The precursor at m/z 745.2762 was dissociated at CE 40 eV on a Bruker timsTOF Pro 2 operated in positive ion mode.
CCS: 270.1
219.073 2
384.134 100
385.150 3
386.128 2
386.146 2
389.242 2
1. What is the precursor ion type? [2M+Na]+
2. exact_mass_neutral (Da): 361.1438
3. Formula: C18H20FN3O4
